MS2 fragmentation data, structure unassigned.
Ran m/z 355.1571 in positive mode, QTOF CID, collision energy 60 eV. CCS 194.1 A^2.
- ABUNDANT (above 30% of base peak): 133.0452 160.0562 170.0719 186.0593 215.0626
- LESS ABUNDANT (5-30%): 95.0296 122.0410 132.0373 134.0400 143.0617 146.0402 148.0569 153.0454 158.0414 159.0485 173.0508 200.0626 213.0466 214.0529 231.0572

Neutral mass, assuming [M+H]+: 355.1571 - 1.0073 = 354.1498 Da.
Accurate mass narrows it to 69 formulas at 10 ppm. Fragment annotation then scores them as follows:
C12H19FN10S -0.2 ppm, 96%
C10H21F2N8O2P +1.4 ppm, 89%
C19H19FN4O2 +1.7 ppm, 96%
C17H24FN2O3P -2.9 ppm, 85%
C14H20ClFN8 +4.2 ppm, 88%
Fragment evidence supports C19H19FN4O2 and C12H19FN10S equally; accepted formula C19H19FN4O2 at +1.7 ppm with RDBE 12.
Given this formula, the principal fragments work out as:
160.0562 C10H7FN+, loss of C9H13N3O2
159.0485 C10H6FN+, loss of C9H14N3O2
158.0414 C10H5FN+, loss of C9H15N3O2
95.0296 C6H4F+, loss of C13H16N4O2
Q: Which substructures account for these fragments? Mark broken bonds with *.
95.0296 *c1ccc(F)cc1
Result: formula C19H19FN4O2, SMILES CN(C)CC1(c2nc(-c3ccc(Oc4ccc(F)cc4)nc3)no2)CC1
